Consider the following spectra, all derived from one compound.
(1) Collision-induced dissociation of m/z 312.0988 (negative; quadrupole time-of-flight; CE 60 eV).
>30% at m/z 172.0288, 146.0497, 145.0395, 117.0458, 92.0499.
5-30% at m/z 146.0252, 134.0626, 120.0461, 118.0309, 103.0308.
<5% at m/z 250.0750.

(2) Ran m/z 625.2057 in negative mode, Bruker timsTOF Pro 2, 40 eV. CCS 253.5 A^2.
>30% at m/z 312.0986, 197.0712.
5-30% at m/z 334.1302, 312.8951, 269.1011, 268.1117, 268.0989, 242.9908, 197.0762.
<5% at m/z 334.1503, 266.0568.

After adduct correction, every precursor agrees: 313.1061 from 312.0988 as [M-H]-, 313.1065 from 625.2057 as [2M-H]-.
Q: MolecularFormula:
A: C16H15N3O4
Q: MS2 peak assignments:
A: from the [M-H]- precursor, 172.0288 C9H4N2O2-; 146.0497 C8H6N2O-; 146.0252 C8H4NO2-; 117.0458 C7H5N2-; 92.0499 C6H6N-
Q: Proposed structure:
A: CC(NC(=O)c1ccc(NC(=O)c2ccccn2)cc1)C(=O)O
Q: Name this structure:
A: 2-{[4-(pyridine-2-amido)phenyl]formamido}propanoic acid
